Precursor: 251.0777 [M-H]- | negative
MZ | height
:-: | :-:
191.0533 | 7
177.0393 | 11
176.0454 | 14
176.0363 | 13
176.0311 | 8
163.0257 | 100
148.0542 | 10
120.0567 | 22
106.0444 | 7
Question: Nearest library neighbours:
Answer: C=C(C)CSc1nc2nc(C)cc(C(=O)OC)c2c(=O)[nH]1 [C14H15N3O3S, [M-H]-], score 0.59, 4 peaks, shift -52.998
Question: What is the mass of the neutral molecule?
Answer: 252.0859
Question: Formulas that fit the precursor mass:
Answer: C8H14F2N4OS (-2.6 ppm), C10H12N4O4 (-3.5 ppm), C13H11F3N2 (-9.7 ppm); 17 CHNOPSFCl formulas within 10 ppm
Question: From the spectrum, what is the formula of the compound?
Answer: C10H12N4O4
Question: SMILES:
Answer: COC(=O)CCc1nc2c([nH]1)c(=O)[nH]c(=O)n2C
Question: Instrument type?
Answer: Bruker timsTOF Pro 2
Question: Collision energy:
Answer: 60 eV
Question: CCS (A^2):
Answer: 157.1
